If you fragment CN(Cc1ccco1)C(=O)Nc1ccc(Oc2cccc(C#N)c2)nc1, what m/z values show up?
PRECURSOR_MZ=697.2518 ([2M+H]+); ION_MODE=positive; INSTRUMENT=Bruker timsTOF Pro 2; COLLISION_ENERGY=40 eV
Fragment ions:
```
(81.033;5);
(112.076;9);
(238.062;38);
(349.130;100)
```
Collision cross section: 258.2
